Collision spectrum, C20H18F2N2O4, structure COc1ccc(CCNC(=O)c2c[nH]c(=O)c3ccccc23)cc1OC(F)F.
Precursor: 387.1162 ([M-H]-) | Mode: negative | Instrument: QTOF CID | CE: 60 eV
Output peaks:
# below 5%
185.0355, 187.0519
# 5-30%
116.0514, 143.0381, 169.0408
# above 30% of base peak
144.0458, 199.0517
CCS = 181.7
